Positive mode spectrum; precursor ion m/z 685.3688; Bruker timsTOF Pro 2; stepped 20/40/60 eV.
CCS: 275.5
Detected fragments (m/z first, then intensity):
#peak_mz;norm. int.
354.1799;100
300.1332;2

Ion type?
[2M+Na]+
What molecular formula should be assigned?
C18H25N3O3
Write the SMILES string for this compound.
O=C(NCCN1CCCCCC1=O)c1ccc(OCC2CC2)nc1
